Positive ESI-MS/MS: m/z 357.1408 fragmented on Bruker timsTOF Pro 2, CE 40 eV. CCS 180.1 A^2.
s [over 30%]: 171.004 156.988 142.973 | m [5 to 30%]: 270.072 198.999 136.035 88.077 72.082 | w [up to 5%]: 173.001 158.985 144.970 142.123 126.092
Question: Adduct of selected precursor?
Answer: [M+H]+
Question: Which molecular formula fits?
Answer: C17H25ClN2O2S
Question: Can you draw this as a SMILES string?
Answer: CC(C)(CNC(=O)CCSc1ccc(Cl)cc1)N1CCOCC1
